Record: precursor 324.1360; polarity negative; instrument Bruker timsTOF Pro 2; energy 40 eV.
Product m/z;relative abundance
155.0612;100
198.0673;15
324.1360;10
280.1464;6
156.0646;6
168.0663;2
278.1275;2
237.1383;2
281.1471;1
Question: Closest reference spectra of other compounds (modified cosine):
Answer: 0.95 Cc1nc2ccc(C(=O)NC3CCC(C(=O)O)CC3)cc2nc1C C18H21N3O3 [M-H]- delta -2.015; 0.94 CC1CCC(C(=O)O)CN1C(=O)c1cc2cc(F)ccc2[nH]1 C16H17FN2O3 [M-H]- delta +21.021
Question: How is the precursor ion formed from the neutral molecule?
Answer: [M-H]-
Question: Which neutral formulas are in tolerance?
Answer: C11H25ClN5O2P (-0.5 ppm), C18H19N3O3 (+2.0 ppm), C15H26ClF2NS (-3.0 ppm), C9H24N7O2PS (-5.2 ppm), C14H25ClFNO4 (-7.2 ppm); 38 CHNOPSFCl formulas within 10 ppm
Question: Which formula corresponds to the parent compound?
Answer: C18H19N3O3
Question: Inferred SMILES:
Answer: O=C(NC1CCCCC1C(=O)O)c1cnc(-c2ccccc2)nc1
Question: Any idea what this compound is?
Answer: rac-(1R,2S)-2-(2-phenylpyrimidine-5-amido)cyclohexane-1-carboxylic acid
